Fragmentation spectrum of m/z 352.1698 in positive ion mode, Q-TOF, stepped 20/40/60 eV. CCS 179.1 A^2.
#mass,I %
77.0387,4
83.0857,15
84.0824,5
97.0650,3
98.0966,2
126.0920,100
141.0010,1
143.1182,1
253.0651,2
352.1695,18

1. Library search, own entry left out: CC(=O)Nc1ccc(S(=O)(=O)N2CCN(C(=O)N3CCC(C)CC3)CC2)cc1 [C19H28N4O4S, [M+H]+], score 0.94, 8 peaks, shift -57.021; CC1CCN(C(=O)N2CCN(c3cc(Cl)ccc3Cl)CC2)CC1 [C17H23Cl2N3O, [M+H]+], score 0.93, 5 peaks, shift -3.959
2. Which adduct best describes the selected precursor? [M+H]+
3. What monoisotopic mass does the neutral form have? 351.1617
4. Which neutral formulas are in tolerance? C10H25N9OS2 (+0.5 ppm), C17H25N3O3S (+2.5 ppm), C13H24F2N5O2P (-3.0 ppm), C16H27ClFNO4 (+3.6 ppm), C11H26N7O2PS (+5.4 ppm); 49 CHNOPSFCl formulas within 10 ppm
5. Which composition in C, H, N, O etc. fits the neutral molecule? C17H25N3O3S
6. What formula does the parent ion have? C17H26N3O3S+
7. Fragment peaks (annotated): 126.0920 C7H12NO+; 84.0824 C5H10N+; 83.0857 C6H11+
8. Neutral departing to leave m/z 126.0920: C10H14N2O2S
9. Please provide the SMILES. CC1CCN(C(=O)N2CCN(S(=O)(=O)c3ccccc3)CC2)CC1
10. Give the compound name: 1-(benzenesulfonyl)-4-(4-methylpiperidine-1-carbonyl)piperazine
